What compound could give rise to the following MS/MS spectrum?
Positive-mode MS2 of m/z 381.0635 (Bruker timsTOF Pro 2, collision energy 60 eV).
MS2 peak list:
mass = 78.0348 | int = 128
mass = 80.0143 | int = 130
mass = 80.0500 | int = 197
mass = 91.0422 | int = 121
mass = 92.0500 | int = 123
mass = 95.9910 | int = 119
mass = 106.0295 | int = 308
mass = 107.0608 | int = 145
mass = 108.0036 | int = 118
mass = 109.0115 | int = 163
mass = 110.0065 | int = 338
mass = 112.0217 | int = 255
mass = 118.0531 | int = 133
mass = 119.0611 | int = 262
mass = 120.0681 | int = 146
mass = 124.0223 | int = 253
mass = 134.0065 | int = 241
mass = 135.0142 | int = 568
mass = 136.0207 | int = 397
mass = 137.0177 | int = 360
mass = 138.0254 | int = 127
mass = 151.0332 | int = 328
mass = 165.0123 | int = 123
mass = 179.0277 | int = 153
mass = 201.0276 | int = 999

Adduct [M+H]+ -> M = 381.0635 - 1.0073 = 380.0562 Da
192 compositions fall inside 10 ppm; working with C16H11F3N4O2S (+2.0 ppm; RDBE 12).
Fragment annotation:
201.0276 C8H4F3N2O+, loss of C8H8N2OS
179.0277 C8H7N2OS+, loss of C8H5F3N2O
118.0531 C7H6N2+, loss of C9H6F3N2O2S
107.0608 C6H7N2+, loss of C10H5F3N2O2S
92.0500 C6H6N+, loss of C10H6F3N3O2S
Substructures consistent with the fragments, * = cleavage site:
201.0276 *Nc1ccc2oc(C(F)(F)F)nc2c1
179.0277 *C(=O)c1cc2c(C)nn(C)c2s1
Formula C16H11F3N4O2S - structure Cc1nn(C)c2sc(C(=O)Nc3ccc4oc(C(F)(F)F)nc4c3)cc12.
